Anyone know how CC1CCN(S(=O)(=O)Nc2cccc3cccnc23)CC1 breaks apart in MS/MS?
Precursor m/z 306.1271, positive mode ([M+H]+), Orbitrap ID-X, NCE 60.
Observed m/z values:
mz 100.1116 abundance 100 ann C6H14N+ | mz 116.0491 abundance 3 | mz 134.0596 abundance 16 | mz 143.0600 abundance 84 ann C9H7N2+ | mz 144.0678 abundance 4 ann C9H8N2+
